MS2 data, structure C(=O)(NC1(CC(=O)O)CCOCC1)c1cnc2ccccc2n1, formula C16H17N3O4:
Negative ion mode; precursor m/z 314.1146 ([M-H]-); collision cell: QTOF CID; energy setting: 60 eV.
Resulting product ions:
102.034 999 C7H4N-
127.030 151 C8H3N2-
129.046 129 C8H5N2-
169.078 66
CCS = 178.9
